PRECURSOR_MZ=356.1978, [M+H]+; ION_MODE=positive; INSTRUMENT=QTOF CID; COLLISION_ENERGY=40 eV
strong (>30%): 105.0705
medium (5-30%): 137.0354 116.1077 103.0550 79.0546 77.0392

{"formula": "C20H25N3O3", "smiles": "O=C(Nc1ccc(OCCc2ccccc2)nc1)N1CCCC(CO)C1"}
